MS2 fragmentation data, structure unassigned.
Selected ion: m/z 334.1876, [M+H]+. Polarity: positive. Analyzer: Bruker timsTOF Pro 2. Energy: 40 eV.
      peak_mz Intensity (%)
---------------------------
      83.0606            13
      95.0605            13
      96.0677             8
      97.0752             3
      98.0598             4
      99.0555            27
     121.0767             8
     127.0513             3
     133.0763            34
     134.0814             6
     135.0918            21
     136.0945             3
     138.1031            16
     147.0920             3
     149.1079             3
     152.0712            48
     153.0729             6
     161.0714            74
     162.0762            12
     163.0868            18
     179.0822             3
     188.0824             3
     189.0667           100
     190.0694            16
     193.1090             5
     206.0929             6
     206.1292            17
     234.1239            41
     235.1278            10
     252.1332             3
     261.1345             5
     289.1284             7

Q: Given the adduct [M+H]+, what is the neutral mass? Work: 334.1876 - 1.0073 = 333.1803 Da.
Only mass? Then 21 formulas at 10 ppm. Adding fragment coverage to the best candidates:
C16H23N5O3 +0.7 ppm, 87%
C13H24FN5O4 -2.7 ppm, 37%
C11H24ClN9O +3.3 ppm, 59%
C10H24N9O2P +3.8 ppm, 54%
C14H22F3N5O +8.0 ppm, 45%
Formula C16H23N5O3 matches the most product ion signal (+0.7 ppm, 8 rings plus double bonds).
Can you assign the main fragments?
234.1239 C12H16N3O2+, loss of C4H8N2O
206.1292 C11H16N3O+, loss of C5H8N2O2
189.0667 C10H9N2O2+, loss of C6H15N3O
163.0868 C9H11N2O+, loss of C7H13N3O2
161.0714 C9H9N2O+, loss of C7H15N3O2
152.0712 C8H10NO2+, loss of C8H14N4O
135.0918 C8H11N2+, loss of C8H13N3O3
133.0763 C8H9N2+, loss of C8H15N3O3
99.0555 C4H7N2O+, loss of C12H17N3O2
Substructure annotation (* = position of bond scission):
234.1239 *C(=O)C1CCC(=O)N(CC)C1c1nccn1C
206.1292 *C1CCC(=O)N(CC)C1c1nccn1C
152.0712 *C(=O)C1CCC(=O)N(CC)C1*
99.0555 *N1CCNC(=O)C1
The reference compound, CCN1C(=O)CCC(C(=O)N2CCNC(=O)C2)C1c1nccn1C, has the formula C16H23N5O3.
